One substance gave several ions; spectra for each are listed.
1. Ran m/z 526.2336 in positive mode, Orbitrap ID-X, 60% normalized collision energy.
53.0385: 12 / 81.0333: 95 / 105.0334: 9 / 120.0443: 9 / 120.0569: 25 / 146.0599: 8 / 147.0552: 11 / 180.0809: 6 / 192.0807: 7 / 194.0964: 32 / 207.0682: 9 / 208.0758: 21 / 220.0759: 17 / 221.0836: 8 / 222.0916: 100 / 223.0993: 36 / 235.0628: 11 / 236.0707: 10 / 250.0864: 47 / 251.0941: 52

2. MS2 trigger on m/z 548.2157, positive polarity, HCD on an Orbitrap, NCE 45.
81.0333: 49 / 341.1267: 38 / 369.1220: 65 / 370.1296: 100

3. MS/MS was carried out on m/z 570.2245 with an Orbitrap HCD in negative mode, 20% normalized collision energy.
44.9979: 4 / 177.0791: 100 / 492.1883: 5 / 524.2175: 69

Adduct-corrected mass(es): 525.2263 from 526.2336 as [M+H]+; 525.2265 from 548.2157 as [M+Na]+; 525.2263 from 570.2245 as [M+HCOO]-.
- Based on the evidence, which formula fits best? C31H31N3O5
- Which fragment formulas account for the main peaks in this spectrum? from the [M+Na]+ precursor, 369.1220 C21H18N2NaO3+, 341.1267 C20H18N2NaO2+, 81.0333 C5H5O+
- Inferred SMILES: COc1ccc(C2Nc3ccccc3C(=O)N2Cc2ccco2)cc1COc1c(C)cc(NC(C)=O)cc1C
